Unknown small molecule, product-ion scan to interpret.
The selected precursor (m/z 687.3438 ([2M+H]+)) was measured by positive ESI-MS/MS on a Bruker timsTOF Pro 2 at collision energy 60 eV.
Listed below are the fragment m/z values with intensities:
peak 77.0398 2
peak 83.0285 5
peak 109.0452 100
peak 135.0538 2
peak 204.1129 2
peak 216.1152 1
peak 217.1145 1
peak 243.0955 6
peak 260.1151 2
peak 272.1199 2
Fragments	109.0452 C7H6F+
Diagnostic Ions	109.0452 = fluorobenzyl
Formula	C19H22FN3O2
Smiles	O=C(c1cc(C2CC2)[nH]n1)N(Cc1ccc(F)cc1)C1CCOCC1
Name	5-cyclopropyl-N-[(4-fluorophenyl)methyl]-N-(oxan-4-yl)-1H-pyrazole-3-carboxamide
